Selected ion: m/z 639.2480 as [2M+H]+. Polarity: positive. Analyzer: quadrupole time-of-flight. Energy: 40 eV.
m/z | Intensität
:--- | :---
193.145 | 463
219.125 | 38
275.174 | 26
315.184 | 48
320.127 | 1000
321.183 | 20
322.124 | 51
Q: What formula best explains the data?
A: C15H18ClN5O
Q: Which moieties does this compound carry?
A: amide; piperidine; aryl chloride
Q: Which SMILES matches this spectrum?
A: O=C(c1cc(Cl)c[nH]1)N1CCC(c2nnc3n2CCC3)CC1
